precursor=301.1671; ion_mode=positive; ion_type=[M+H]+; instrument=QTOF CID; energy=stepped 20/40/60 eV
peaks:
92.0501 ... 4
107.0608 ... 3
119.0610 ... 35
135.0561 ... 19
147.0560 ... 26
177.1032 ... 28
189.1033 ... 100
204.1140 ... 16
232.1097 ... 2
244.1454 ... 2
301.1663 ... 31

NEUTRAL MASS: 300.1586
PRECURSOR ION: C16H21N4O2+
FRAGMENTS: 189.1033 C11H13N2O+, 177.1032 C10H13N2O+, 119.0610 C7H7N2+
FORMULA: C16H20N4O2
RDBE: 9
GROUPS: benzene ring, imidazole
SMILES: CCCc1noc(Cn2c(=O)n(CCC)c3ccccc32)n1
